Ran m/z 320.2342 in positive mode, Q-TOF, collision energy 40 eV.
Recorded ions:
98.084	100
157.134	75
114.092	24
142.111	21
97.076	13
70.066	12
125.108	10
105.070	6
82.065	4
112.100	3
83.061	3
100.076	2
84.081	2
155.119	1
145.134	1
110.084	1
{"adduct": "[M+H]+", "formula": "C18H29N3O2", "smiles": "COCCN1CCN(CCC(=O)NC(C)c2ccccc2)CC1", "name": "3-[4-(2-methoxyethyl)piperazin-1-yl]-N-(1-phenylethyl)propanamide"}
